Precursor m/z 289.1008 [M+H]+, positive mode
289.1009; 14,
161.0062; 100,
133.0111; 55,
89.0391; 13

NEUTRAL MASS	288.0932
FORMULA	C15H16N2O2S
FRAGMENTS	161.0062 C9H5OS+; 133.0111 C8H5S+
SMILES	NC(=O)C1CCN(C(=O)c2ccc3sccc3c2)CC1
NAME	1-(1-benzothiophene-5-carbonyl)piperidine-4-carboxamide
INSTRUMENT	Bruker timsTOF Pro 2
COLLISION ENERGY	stepped 20/40/60 eV
CCS	165.4
